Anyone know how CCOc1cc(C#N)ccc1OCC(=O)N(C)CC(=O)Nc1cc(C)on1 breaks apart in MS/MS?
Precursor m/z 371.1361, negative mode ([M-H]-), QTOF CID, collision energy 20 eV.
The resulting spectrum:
S (30-100%): 162.057
M (5-30%): 133.015, 133.019, 134.024
